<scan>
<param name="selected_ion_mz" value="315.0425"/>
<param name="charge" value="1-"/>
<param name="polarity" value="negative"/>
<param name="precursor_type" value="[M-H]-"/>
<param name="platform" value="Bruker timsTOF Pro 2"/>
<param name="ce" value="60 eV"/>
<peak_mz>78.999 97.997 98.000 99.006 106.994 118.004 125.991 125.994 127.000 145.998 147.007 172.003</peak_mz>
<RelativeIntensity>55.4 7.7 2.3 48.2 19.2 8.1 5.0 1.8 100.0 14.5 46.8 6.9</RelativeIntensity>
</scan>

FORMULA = C13H11F3N2O2S
SMILES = Cc1nc(CNC(=O)c2cc(F)c(F)c(O)c2F)c(C)s1
